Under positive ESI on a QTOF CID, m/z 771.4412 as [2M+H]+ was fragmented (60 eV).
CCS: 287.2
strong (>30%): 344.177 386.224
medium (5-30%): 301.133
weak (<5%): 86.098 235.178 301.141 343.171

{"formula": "C22H28FN3O2", "smiles": "COc1ccc(C(=O)Nc2cc(C)cc(N3CCN(C(C)C)CC3)c2)c(F)c1", "name": "2-fluoro-4-methoxy-N-{3-methyl-5-[4-(propan-2-yl)piperazin-1-yl]phenyl}benzamide"}
